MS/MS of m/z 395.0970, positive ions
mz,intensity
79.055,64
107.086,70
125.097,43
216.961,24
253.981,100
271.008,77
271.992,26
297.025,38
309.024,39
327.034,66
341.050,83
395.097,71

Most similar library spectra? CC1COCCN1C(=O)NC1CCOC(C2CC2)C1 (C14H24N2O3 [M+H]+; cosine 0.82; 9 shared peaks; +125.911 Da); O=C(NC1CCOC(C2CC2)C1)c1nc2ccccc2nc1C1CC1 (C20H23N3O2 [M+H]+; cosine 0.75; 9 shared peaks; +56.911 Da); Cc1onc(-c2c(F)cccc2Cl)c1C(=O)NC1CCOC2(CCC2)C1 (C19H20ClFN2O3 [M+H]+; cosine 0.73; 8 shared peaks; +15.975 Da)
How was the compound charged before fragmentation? [M+H]+
Formula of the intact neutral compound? C18H23BrN2O3
Identify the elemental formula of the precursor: C18H24BrN2O3+
Assign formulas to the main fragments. 341.050 C14H18BrN2O3+, 327.034 C13H16BrN2O3+, 309.024 C13H14BrN2O2+, 271.008 C10H12BrN2O2+, 253.981 C10H9BrNO2+, 125.097 C8H13O+, 107.086 C8H11+, 79.055 C6H7+
Structure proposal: O=C(NC1CCOC(C2CC2)C1)c1cc(Br)cnc1OCC1CC1
Which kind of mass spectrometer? Bruker timsTOF Pro 2
Which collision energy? 20 eV
CCS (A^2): 188.3
